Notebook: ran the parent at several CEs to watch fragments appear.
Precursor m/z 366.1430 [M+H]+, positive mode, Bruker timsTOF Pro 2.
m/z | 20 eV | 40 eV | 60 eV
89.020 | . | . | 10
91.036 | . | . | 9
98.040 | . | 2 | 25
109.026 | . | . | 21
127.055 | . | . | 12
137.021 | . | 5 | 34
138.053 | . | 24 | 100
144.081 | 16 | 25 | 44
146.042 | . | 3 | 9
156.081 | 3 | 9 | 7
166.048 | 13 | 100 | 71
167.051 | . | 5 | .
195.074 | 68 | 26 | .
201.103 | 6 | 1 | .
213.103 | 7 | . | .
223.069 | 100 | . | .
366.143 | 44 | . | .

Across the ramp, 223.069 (C8H10F3N2O2+) is the base peak at the low end and 138.053 (C5H7F3N+) at the high end.
Q: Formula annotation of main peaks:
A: 223.069 C8H10F3N2O2+; 195.074 C7H10F3N2O+; 166.048 C6H7F3NO+; 144.081 C10H10N+; 138.053 C5H7F3N+; 137.021 C5H4F3O+; 127.055 C10H7+; 109.026 C4H4F3+
Q: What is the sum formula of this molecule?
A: C18H18F3N3O2
Q: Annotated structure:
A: O=C(CNC(=O)C1CNCC1C(F)(F)F)Nc1cccc2ccccc12
